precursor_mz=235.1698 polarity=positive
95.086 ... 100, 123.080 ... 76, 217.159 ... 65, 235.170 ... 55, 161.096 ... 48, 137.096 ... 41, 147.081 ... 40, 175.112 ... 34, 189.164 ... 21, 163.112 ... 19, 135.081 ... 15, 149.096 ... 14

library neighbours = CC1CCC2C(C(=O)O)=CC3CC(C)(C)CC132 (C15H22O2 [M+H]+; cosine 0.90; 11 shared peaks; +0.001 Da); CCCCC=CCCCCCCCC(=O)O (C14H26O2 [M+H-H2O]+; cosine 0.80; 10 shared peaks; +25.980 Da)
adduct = [M+H]+
candidate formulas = C8H22N6S (-0.6 ppm), C15H22O2 (+2.3 ppm), C12H23FO3 (-2.6 ppm)
formula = C15H22O2
fragments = 217.159 C15H21O+, 123.080 C8H11O+, 95.086 C7H11+
rdbe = 5
np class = Terpenoids / Sesquiterpenoids
smiles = CC(C)=C1CC2(C)C(=CC1=O)CCC(O)C2C
name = Isopetasol
instrument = Orbitrap ID-X
collision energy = NCE 30
